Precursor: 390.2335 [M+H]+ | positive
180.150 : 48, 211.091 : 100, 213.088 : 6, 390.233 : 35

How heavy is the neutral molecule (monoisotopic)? 389.2249. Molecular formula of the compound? C20H31N5OS. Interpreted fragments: 211.091 C10H15N2OS+; 180.150 C10H18N3+. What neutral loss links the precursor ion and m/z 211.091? C10H17N3. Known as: N-[2-(2-tert-butyl-1,3-thiazol-4-yl)ethyl]-4-(1-ethyl-1H-pyrazol-4-yl)piperidine-1-carboxamide. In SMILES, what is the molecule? CCn1cc(C2CCN(C(=O)NCCc3csc(C(C)(C)C)n3)CC2)cn1. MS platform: Bruker timsTOF Pro 2. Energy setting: 20 eV. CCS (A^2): 204.6.
